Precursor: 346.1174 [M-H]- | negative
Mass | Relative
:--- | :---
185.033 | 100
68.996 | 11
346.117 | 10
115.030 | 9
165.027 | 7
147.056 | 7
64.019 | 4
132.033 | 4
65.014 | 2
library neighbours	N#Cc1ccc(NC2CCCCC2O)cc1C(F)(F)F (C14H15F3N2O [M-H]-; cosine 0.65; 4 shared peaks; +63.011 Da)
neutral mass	347.1245
formula	C18H16F3N3O
smiles	Cc1cc(C)cc(NC(=O)Cn2c(C(F)(F)F)nc3ccccc32)c1
instrument	Orbitrap ID-X, MSn scans merged into one pseudo-MS2
collision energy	stepped or merged NCE 20/30/40/60
